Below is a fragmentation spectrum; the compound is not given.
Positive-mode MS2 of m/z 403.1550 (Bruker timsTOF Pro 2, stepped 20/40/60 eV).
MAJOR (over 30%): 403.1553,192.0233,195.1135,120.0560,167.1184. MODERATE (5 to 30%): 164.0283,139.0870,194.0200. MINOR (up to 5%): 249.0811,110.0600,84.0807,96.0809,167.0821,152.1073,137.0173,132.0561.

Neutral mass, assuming [M+H]+: 403.1550 - 1.0073 = 402.1477 Da.
10 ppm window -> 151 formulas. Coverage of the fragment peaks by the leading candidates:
C18H28ClN2O4P +0.5 ppm, 100%
C18H22N6O3S +0.8 ppm, 100%
C17H24ClFN4O4 +1.8 ppm, 100%
C15H23FN6O4S -2.1 ppm, 100%
C13H17F3N10O2 -2.7 ppm, 100%
Candidates C18H22N6O3S and C13H17F3N10O2 share identical fragment coverage; final call C18H22N6O3S (+0.8 ppm, RDBE 11).
Proposed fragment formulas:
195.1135 C10H15N2O2+, loss of C8H8N4OS
192.0233 C8H6N3OS+, loss of C10H17N3O2
167.1184 C9H15N2O+, loss of C9H8N4O2S
164.0283 C7H6N3S+, loss of C11H17N3O3
120.0560 C6H6N3+, loss of C12H17N3O3S
The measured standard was N-(3-{2,4-dioxo-1,3-diazaspiro[4.4]nonan-3-yl}propyl)-2-(1-methyl-1H-pyrazol-4-yl)-1,3-thiazole-4-carboxamide (C18H22N6O3S), SMILES Cn1cc(-c2nc(C(=O)NCCCN3C(=O)NC4(CCCC4)C3=O)cs2)cn1.
